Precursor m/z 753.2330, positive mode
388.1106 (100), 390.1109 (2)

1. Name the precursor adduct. [2M+Na]+
2. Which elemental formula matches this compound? C17H20FN3O3S
3. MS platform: Bruker timsTOF Pro 2
4. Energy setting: 20 eV
5. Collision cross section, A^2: 255.1
